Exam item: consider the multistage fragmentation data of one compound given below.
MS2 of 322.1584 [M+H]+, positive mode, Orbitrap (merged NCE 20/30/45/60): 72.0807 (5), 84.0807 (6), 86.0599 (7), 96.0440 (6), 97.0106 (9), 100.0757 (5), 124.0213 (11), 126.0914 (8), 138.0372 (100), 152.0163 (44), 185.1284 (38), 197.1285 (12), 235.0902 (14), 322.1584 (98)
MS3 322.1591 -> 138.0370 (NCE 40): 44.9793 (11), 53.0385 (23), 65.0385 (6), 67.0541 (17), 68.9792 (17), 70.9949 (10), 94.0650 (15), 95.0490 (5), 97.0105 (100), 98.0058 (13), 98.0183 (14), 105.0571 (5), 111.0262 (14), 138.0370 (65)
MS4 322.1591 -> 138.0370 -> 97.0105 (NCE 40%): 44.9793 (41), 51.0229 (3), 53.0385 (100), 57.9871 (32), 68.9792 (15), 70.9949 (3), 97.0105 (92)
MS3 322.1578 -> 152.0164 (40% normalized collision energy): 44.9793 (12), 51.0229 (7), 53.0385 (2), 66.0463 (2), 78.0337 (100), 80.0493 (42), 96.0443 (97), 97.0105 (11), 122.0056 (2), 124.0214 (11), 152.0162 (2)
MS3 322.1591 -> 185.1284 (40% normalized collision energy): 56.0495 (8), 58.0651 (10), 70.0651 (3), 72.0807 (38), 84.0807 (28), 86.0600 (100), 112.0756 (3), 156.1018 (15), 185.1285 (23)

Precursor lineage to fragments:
C16H24N3O2S+ -(C9H16N2O2)-> C7H8NS+ -(C2H3N)-> C5H5S+
C16H24N3O2S+ -(C9H18N2O)-> C7H6NOS+
C16H24N3O2S+ -(C7H7NS)-> C9H17N2O2+
Elemental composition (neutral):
C16H23N3O2S
Can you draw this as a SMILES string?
C(=O)(C1CN(Cc2nc3c(s2)CCC3)CCO1)N1CCCC1
